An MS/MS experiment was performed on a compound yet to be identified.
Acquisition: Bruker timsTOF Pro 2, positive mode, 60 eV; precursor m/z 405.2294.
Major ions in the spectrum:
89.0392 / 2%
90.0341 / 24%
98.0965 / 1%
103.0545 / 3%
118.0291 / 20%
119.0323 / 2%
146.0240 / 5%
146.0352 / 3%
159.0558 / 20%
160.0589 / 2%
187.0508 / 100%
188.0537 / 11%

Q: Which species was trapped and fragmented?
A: [M+H]+
Q: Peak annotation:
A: 187.0508 C10H7N2O2+, 159.0558 C9H7N2O+, 118.0291 C7H4NO+, 90.0341 C6H4N+
Q: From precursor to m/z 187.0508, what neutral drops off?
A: C14H22N2
Q: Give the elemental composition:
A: C24H28N4O2
Q: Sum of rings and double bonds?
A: 13
Q: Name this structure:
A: N-({4-[(azepan-1-yl)methyl]phenyl}methyl)-4-(5-methyl-1,3,4-oxadiazol-2-yl)benzamide
Q: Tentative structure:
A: Cc1nnc(-c2ccc(C(=O)NCc3ccc(CN4CCCCCC4)cc3)cc2)o1
